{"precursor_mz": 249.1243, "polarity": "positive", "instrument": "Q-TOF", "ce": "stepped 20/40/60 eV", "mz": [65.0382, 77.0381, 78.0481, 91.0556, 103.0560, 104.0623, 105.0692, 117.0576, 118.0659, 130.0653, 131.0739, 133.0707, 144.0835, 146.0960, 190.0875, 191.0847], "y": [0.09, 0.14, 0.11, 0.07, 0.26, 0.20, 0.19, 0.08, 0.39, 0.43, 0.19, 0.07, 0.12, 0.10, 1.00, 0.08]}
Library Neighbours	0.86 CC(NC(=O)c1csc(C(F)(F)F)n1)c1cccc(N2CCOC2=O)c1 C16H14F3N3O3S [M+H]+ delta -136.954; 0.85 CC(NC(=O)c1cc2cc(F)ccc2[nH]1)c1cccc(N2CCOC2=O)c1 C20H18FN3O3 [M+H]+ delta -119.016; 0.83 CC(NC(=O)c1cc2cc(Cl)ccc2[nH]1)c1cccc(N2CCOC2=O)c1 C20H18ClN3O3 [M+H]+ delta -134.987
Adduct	[M+H]+
Candidate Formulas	C11H21O4P (-2.9 ppm), C13H16N2O3 (+3.8 ppm), C8H17ClN6O (+7.2 ppm); 11 CHNOPSFCl formulas within 10 ppm
Formula	C13H16N2O3
Fragments	190.0875 C11H12NO2+; 130.0653 C9H8N+; 118.0659 C8H8N+; 104.0623 C8H8+; 103.0560 C8H7+
Diagnostic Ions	77.0381 = phenyl
Groups	amide, carbamate, benzene ring
Smiles	CC(=O)NC(C)c1cccc(N2CCOC2=O)c1
